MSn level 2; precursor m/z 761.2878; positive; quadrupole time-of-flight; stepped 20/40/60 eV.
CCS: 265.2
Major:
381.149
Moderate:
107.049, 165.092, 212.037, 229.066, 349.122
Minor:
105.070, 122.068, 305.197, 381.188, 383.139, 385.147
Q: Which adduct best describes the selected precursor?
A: [2M+H]+
Q: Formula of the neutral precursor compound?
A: C18H24N2O5S
Q: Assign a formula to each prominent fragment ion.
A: 212.037 C9H10NO3S+, 165.092 C10H13O2+, 107.049 C7H7O+
Q: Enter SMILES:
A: COCc1ccc(C2CCCN2CCOc2ccc(S(N)(=O)=O)cc2)o1
